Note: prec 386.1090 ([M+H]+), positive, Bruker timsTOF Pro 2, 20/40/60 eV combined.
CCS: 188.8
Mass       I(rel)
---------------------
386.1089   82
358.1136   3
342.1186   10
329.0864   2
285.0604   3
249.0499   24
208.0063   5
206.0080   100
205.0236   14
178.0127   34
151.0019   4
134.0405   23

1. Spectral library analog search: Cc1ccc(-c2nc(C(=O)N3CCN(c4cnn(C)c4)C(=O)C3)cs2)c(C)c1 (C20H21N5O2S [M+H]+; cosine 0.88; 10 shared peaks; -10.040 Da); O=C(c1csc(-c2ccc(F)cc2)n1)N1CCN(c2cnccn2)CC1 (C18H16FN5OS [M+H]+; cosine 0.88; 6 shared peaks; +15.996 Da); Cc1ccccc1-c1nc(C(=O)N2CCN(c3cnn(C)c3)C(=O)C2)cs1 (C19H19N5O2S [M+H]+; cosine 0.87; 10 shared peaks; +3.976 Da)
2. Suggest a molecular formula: C18H16FN5O2S
3. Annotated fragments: 342.1186 C17H17FN5S+, 249.0499 C12H10FN2OS+, 206.0080 C10H5FNOS+, 205.0236 C10H6FN2S+, 178.0127 C9H5FNS+
4. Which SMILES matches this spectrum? s1cc(C(=O)N2CCN(c3cnn(C)c3)C(=O)C2)nc1-c1ccc(F)cc1
